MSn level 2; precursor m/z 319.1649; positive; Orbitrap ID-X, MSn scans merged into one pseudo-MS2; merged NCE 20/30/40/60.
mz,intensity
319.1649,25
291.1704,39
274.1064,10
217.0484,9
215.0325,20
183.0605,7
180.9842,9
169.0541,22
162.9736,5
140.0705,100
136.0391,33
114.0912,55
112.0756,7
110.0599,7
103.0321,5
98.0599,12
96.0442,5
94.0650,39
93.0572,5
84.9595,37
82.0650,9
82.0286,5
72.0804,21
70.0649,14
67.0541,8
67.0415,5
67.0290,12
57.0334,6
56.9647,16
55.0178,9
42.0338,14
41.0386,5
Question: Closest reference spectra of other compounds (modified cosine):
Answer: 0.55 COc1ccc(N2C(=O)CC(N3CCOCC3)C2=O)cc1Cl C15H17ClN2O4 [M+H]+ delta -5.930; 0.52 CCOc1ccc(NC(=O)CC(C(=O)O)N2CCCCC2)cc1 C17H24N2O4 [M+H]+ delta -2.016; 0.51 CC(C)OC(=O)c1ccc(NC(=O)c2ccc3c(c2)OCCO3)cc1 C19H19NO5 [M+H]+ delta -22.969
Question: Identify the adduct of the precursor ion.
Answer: [M+H]+
Question: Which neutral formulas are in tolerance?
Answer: C17H22N2O4 (-1.0 ppm), C11H23N6O3P (+2.2 ppm), C7H24Cl2N10 (+4.3 ppm), C17H25ClF2O (+4.5 ppm); 19 CHNOPSFCl formulas within 5 ppm
Question: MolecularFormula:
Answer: C17H22N2O4
Question: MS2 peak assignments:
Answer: 291.1704 C16H23N2O3+; 140.0705 C7H10NO2+; 136.0391 C7H6NO2+; 114.0912 C6H12NO+; 94.0650 C6H8N+; 72.0804 C4H10N+; 70.0649 C4H8N+; 42.0338 C2H4N+
Question: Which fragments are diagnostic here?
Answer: 70.0649 = pyrrolinium (proline/pyrrolidine immonium)
Question: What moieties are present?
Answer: imide; tertiary amine; benzene ring; morpholine
Question: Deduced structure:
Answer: CCCOc1ccccc1N1C(=O)CC(N2CCOCC2)C1=O
